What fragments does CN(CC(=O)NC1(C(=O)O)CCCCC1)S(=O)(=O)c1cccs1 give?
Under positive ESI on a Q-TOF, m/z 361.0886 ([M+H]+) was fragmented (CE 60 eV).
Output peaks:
148.9533 11
146.9575 100 C4H3O2S2+
98.9905 39
98.0970 4 C6H12N+
82.9952 13 C4H3S+
81.0703 2 C6H9+
70.9950 3
Collision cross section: 176.2
